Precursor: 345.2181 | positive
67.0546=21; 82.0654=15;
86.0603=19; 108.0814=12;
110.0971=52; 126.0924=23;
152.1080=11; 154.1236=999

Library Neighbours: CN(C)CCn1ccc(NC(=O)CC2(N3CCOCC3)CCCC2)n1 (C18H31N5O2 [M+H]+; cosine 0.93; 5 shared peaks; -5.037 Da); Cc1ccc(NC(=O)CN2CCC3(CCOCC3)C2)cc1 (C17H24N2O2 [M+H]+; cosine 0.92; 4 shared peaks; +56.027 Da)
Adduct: [M+H]+
Formula: C20H28N2O3
Fragments: 154.1236 C9H16NO+; 110.0971 C7H12N+
Smiles: O=C(N1CCOC(c2ccccc2)C1)C1(N2CCOCC2)CCCC1
Name: 4-[1-(morpholin-4-yl)cyclopentanecarbonyl]-2-phenylmorpholine
Instrument: Bruker timsTOF Pro 2
Collision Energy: 60 eV
Ccs: 183.3
